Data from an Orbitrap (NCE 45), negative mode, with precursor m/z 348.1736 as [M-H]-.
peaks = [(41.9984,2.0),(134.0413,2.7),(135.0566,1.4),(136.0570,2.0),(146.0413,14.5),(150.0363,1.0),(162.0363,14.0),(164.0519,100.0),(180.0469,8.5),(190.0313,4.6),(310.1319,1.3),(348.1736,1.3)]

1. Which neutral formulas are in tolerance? C19H28NO3P (+0.6 ppm), C10H26ClF2N7O2 (+1.2 ppm), C9H26F2N7O3P (+1.7 ppm), C18H24FN3O3 (+2.0 ppm); 21 CHNOPSFCl formulas within 5 ppm
2. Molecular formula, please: C18H24FN3O3
3. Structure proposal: CC1(C)CN(CCNC(=O)C2CC(=O)Nc3cc(F)ccc32)CCO1
